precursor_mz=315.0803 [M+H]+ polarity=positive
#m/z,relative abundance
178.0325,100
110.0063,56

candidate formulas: C14H8F2N6O (+0.8 ppm), C16H14N2O3S (+1.6 ppm), C13H21ClF2S2 (-3.5 ppm), C15H19ClO3S (-4.2 ppm), C11H12F2N6OS (-9.9 ppm); 68 CHNOPSFCl formulas within 10 ppm
formula: C16H14N2O3S
precursor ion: C16H15N2O3S+
fragments: 178.0325 C9H8NOS+
smiles: Cc1oc(-c2ccsc2)nc1COc1ccc(C(N)=O)cc1
instrument: Bruker timsTOF Pro 2
collision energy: 20/40/60 eV combined
ccs: 171.9
